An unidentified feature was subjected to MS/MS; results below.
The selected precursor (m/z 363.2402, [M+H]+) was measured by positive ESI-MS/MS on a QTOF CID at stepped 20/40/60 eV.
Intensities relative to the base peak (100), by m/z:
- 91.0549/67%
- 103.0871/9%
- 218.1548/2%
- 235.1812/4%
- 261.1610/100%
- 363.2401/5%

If [M+H]+ is correct, the neutral compound is 363.2402 - 1.0073 = 362.2329 Da.
There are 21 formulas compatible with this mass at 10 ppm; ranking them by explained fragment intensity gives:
C19H30N4O3 +3.1 ppm, 100%
C13H31N8O2P +6.0 ppm, 100%
C12H27FN10O2 +7.4 ppm, 100%
Rather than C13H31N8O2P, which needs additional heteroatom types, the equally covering C19H30N4O3 is selected (+3.1 ppm, RDBE 7).
Subformula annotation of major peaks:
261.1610 C15H21N2O2+, loss of C4H10N2O
235.1812 C14H23N2O+, loss of C5H8N2O2
103.0871 C4H11N2O+, loss of C15H20N2O2
91.0549 C7H7+, loss of C12H24N4O3; benzyl/tropylium
Output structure C1(C(CC)NC(=O)NCC(=O)NCC)CN(Cc2ccccc2)CCO1, formula C19H30N4O3.
The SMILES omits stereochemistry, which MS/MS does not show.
